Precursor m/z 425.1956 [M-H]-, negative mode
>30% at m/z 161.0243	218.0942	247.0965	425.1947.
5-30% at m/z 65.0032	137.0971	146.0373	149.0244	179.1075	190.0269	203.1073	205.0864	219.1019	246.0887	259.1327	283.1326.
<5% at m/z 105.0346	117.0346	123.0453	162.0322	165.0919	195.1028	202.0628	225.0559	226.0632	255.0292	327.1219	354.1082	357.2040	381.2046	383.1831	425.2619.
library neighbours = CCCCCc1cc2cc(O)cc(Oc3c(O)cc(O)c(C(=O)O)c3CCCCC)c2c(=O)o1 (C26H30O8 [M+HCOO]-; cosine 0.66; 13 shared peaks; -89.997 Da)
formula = C25H30O6
precursor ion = C25H29O6-
fragments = 247.0965 C14H15O4-; 218.0942 C13H14O3-; 161.0243 C9H5O3-
smiles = CCCCCc1cc2cc(O)cc(Oc3c(O)cc(O)cc3CCCCC)c2c(=O)o1
instrument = Orbitrap ID-X
collision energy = stepped or merged NCE 20/45/60
